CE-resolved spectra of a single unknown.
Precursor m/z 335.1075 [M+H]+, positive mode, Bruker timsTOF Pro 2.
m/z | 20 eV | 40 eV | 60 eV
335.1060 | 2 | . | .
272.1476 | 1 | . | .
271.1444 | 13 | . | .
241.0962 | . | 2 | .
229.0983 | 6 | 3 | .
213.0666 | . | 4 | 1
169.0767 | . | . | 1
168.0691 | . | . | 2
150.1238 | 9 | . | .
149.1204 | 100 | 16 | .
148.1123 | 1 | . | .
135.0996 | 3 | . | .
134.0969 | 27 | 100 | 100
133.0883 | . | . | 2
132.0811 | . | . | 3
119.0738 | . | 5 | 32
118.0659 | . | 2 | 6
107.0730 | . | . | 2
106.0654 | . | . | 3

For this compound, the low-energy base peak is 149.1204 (C10H15N+) and the high-energy base peak is 134.0969 (C9H12N+).
1. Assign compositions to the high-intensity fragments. 149.1204 C10H15N+, 134.0969 C9H12N+
2. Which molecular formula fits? C16H18N2O4S
3. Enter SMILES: CC(C)c1ccc(N(C)S(=O)(=O)c2cc(C(=O)O)ccn2)cc1
